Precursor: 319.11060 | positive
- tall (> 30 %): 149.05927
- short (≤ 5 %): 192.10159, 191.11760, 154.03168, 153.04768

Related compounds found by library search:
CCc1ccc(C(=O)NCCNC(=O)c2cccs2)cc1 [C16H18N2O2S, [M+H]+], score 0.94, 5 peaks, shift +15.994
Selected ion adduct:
[M+H]+
Neutral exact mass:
318.1038
Formula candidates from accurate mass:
C14H20FO5P (+0.3 ppm), C17H11FN6 (+1.3 ppm), C16H18N2O3S (-1.5 ppm), C9H12F6N6 (+1.8 ppm), C16H21ClF2S (+4.0 ppm); 34 CHNOPSFCl formulas within 5 ppm
Proposed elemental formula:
C16H18N2O3S
SMILES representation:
COc1c(C)cccc1C(=O)NCCNC(=O)c1cccs1
MS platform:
Orbitrap ID-X
CE:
NCE 30
